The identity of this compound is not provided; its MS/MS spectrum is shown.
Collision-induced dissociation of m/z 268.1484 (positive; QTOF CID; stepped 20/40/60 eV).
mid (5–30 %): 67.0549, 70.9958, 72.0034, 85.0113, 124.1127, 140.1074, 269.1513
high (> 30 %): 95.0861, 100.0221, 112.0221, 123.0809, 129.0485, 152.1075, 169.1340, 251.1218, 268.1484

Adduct [M+H]+ -> M = 268.1484 - 1.0073 = 267.1411 Da
Considering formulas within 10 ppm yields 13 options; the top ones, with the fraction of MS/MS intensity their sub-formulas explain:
C10H22FN3O2S -2.1 ppm, 51%
C13H21N3OS +2.2 ppm, 98%
C15H22ClNO +8.0 ppm, 47%
C14H22NO2P +8.6 ppm, 47%
Fragments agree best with C13H21N3OS, which has 5 rings plus double bonds and a +2.2 ppm error.
Diagnostic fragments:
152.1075 C9H14NO+, loss of C4H8N2S
123.0809 C8H11O+, loss of C5H11N3S
112.0221 C5H6NS+, loss of C8H16N2O
100.0221 C4H6NS+, loss of C9H16N2O
95.0861 C7H11+, loss of C6H11N3OS
Cleavage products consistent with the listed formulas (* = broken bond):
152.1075 *CNC1CCCCCC1C(*)=O
123.0809 *C(=O)C1CCCCCC1*
112.0221 *Cc1nc(C)cs1
100.0221 *c1nc(C)cs1
Best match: Cc1csc(CNC2CCCCCC2C(N)=O)n1 [C13H21N3OS]
